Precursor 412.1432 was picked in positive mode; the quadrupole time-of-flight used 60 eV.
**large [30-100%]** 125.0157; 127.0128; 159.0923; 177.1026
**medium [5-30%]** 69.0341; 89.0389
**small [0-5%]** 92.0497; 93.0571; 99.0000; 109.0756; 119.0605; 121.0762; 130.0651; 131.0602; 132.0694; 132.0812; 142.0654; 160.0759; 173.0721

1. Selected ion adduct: [M+H]+
2. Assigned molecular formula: C22H22ClN3O3
3. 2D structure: O=C(Nc1ccccc1N1CCCC1=O)C1CC(=O)N(Cc2ccccc2Cl)C1
4. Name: 1-[(2-chlorophenyl)methyl]-5-oxo-N-[2-(2-oxopyrrolidin-1-yl)phenyl]pyrrolidine-3-carboxamide
